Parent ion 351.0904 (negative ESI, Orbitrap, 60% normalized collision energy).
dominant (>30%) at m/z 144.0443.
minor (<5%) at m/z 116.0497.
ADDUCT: [M-H]-
NEUTRAL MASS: 352.0979
FORMULA: C20H17ClN2O2
PRECURSOR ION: C20H16ClN2O2-
SMILES: O=C(NC1CC(c2cccc(Cl)c2)C1)c1cc2ccccc2c(=O)[nH]1
